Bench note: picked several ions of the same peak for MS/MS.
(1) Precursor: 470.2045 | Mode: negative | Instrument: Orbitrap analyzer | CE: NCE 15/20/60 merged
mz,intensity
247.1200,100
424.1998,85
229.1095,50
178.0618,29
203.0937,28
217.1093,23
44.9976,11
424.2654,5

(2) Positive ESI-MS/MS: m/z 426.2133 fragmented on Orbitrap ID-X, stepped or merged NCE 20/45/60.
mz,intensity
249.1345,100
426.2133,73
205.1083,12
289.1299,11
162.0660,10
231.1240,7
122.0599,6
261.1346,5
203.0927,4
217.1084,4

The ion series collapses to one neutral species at 425.2063 from 470.2045 as [M+HCOO]-, 425.2060 from 426.2133 as [M+H]+.
- Elemental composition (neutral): C22H27N5O4
- Identify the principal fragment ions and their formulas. from the [M+H]+ precursor, 289.1299 C14H17N4O3+; 249.1345 C12H17N4O2+; 231.1240 C12H15N4O+; 205.1083 C10H13N4O+; 162.0660 C8H8N3O+
- Best-matching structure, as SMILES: CCOc1ccc(NC(=O)Cn2c(N3CCOCC3)nc3cc(C)n(C)c3c2=O)cc1
- Title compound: 2-[5,6-DIMETHYL-2-(MORPHOLIN-4-YL)-4-OXO-3H,4H,5H-PYRROLO[3,2-D]PYRIMIDIN-3-YL]-N-(4-ETHOXYPHENYL)ACETAMIDE
